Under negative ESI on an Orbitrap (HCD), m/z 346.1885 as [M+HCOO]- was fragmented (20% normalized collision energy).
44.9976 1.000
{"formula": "C16H23N5O", "smiles": "Cn1c(N2CCC(C(=O)NC(C)(C)C)C2)nc2cccnc21"}
